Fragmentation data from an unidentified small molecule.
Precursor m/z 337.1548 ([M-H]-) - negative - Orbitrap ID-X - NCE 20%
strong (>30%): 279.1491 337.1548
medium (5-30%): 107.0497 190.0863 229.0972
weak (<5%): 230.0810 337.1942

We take [M-H]-, so the intact neutral weighs 337.1548 + 1.0073 = 338.1621 Da.
22 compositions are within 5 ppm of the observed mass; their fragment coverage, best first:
C10H20F2N8O3 -1.7 ppm, 100%
C20H22N2O3 -2.9 ppm, 100%
C14H23N6O2P +0.2 ppm, 98%
C13H19FN8O2 +1.7 ppm, 98%
Coverage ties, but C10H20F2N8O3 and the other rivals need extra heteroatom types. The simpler C20H22N2O3 is right (-2.9 ppm; RDBE 11).
Fragment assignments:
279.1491 C18H19N2O-, loss of C2H2O2
229.0972 C13H13N2O2-, loss of C7H8O
107.0497 C7H7O-, loss of C13H14N2O2
Suggested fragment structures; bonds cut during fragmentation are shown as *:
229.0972 *CC(=O)Nc1ccc(C)c(NC(=O)C2CC2)c1
107.0497 *Oc1ccccc1C
Answer: C20H22N2O3, Cc1ccc(NC(=O)COc2ccccc2C)cc1NC(=O)C1CC1
